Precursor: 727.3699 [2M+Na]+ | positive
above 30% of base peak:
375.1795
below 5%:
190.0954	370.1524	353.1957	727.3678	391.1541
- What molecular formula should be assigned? C20H24N4O2
- Structure, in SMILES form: O=C(NC1C2CCc3ccccc3C21)N1CCOC(Cn2cccn2)C1
- What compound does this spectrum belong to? N-{1H,1aH,2H,3H,7bH-cyclopropa[a]naphthalen-1-yl}-2-[(1H-pyrazol-1-yl)methyl]morpholine-4-carboxamide
- Which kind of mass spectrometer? Bruker timsTOF Pro 2
- CE: 20/40/60 eV combined
- Collision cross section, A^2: 254.6
